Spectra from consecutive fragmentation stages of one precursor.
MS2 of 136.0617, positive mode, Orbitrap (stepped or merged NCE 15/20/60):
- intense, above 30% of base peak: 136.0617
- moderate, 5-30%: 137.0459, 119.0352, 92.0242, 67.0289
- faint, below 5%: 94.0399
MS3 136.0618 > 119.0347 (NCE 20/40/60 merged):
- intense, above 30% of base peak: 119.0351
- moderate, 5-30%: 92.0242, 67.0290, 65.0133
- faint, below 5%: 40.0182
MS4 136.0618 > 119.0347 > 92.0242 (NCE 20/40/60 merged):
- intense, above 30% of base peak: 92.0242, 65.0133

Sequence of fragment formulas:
C5H6N5+ -(H3N)-> C5H3N4+ -(CHN)-> C4H2N3+
{"adduct": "[M+H]+", "formula": "C5H5N5", "smiles": "Nc1ncnc2nc[nH]c12", "name": "adenine"}
